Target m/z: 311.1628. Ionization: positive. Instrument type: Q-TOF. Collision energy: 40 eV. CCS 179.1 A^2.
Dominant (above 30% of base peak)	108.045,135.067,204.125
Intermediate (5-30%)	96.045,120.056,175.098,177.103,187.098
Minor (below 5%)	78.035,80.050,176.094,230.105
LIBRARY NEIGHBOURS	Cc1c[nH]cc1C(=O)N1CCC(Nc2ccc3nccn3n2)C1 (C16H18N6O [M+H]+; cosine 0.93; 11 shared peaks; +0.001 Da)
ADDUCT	[M+H]+
NEUTRAL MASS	310.1542
FORMULA	C16H18N6O
GROUPS	amide, pyrrolidine, imidazole
SMILES	C1(Nc2ccc3nccn3n2)CCN(C(=O)c2cc[nH]c2C)C1
